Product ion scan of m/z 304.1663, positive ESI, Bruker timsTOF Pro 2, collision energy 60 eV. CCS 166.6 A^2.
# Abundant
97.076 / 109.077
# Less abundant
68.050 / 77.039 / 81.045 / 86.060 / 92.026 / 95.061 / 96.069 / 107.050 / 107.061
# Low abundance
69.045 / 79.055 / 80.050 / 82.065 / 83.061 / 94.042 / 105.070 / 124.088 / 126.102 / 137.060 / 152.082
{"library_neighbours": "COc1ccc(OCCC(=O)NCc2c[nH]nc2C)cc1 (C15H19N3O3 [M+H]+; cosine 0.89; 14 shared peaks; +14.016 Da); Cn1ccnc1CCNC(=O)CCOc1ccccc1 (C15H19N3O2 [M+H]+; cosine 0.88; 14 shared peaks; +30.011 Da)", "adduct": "[M+H]+", "neutral_mass": "303.1583", "formula": "C16H21N3O3", "smiles": "COc1ccc(OCCC(=O)NCCc2nccn2C)cc1"}
